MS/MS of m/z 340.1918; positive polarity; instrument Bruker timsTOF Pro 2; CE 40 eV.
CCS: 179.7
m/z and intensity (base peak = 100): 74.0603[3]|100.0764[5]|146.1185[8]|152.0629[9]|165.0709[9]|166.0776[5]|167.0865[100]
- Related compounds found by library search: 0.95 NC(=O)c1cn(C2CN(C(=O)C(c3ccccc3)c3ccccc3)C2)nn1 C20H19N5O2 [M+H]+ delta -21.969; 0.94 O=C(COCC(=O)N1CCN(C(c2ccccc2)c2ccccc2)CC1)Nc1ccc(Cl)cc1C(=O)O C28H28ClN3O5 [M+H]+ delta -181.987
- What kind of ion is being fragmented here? [M+H]+
- Elemental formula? C21H25NO3
- Major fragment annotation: 167.0865 C13H11+, 166.0776 C13H10+, 165.0709 C13H9+, 146.1185 C7H16NO2+, 100.0764 C5H10NO+, 74.0603 C3H8NO+
- Please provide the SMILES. CCOCC1CN(C(=O)C(c2ccccc2)c2ccccc2)CCO1
- Which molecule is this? 1-[2-(ethoxymethyl)morpholin-4-yl]-2,2-diphenylethan-1-one
